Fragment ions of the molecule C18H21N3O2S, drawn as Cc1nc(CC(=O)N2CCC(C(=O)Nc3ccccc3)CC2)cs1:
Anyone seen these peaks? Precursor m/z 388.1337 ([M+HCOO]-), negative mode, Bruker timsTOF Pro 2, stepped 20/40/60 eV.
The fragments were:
92.0508 ... 0.31;
112.0250 ... 0.02;
203.1188 ... 1.00;
342.1293 ... 0.63
CCS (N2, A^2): 198.9
